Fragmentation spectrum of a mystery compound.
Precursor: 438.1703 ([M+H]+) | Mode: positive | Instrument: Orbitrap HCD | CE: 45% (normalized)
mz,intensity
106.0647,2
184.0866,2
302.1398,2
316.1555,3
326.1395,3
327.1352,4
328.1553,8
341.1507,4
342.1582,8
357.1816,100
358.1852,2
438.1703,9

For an [M+H]+ ion, the uncharged species has mass 438.1703 - 1.0073 = 437.1630 Da.
Candidates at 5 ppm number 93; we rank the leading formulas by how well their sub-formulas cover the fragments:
C21H23N7O2S -0.8 ppm, 99%
C17H28FN3O7S -0.4 ppm, 98%
C13H24F5N7O2S -0.5 ppm, 98%
C14H28F4N5O2PS -1.7 ppm, 98%
Since C21H23N7O2S explains more fragment intensity than any rival, it was chosen (-0.8 ppm, RDBE 14).
Observed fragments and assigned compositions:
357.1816 C21H21N6+, loss of H3NO2S
342.1582 C20H18N6+, loss of CH6NO2S
341.1507 C20H17N6+, loss of CH7NO2S
Likely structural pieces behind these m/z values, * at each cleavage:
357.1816 *c1cc(Nc2nccc(N(C)c3ccc4c(C)n(C)nc4c3)n2)ccc1C
So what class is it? Amines
Identity: Pazopanib, C21H23N7O2S, structure c1cnc(Nc2ccc(C)c(S(N)(=O)=O)c2)nc1N(C)c1ccc2c(C)n(C)nc2c1.
